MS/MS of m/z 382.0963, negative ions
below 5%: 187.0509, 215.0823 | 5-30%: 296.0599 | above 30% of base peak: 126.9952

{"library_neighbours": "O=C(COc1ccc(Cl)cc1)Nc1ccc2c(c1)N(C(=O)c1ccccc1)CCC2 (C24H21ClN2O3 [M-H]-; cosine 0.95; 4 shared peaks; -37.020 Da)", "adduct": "[M-H]-", "candidate_formulas": "C12H19ClF5N3O3 (+0.2 ppm), C20H18ClN3O3 (-0.2 ppm), C16H16F3N5OS (+2.1 ppm), C13H24Cl2N5O2P (-2.3 ppm); 64 CHNOPSFCl formulas within 5 ppm", "formula": "C20H18ClN3O3", "smiles": "c1ccc(-c2ccc(OCC)nn2)cc1NC(=O)COc1ccc(Cl)cc1", "instrument": "Orbitrap ID-X", "collision_energy": "NCE 60"}
